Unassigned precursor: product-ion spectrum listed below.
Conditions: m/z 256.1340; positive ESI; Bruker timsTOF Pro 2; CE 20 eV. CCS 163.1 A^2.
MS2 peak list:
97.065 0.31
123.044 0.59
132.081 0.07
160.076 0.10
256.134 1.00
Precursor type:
[M+H]+
Write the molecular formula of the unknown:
C16H17NO2
Top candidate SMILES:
c1cc(NC(=O)c2cc(C)oc2C)cc2c1CCC2
